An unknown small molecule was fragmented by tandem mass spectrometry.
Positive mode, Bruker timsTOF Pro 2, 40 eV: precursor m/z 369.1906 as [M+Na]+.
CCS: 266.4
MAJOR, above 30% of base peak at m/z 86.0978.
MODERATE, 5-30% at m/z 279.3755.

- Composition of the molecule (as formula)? C18H26N4O3
- Structure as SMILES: Cc1ccnc(N2CCN(C(=O)CN3CCCCC(O)C3=O)CC2)c1
- Known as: 3-hydroxy-1-{2-[4-(4-methylpyridin-2-yl)piperazin-1-yl]-2-oxoethyl}azepan-2-one
